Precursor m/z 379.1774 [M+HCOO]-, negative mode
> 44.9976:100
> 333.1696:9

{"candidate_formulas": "C20H22N4O (-0.5 ppm), C14H27ClF4N2 (-2.1 ppm), C17H31FOS2 (-2.5 ppm); 17 CHNOPSFCl formulas within 5 ppm", "formula": "C20H22N4O", "rdbe": "12", "smiles": "c1cc(C#N)ccc1CCC(=O)NCC1CCCN1c1ccccn1", "name": "3-(4-cyanophenyl)-N-((1-(pyridin-2-yl)pyrrolidin-2-yl)methyl)propanamide", "instrument": "Orbitrap ID-X", "collision_energy": "NCE 20"}
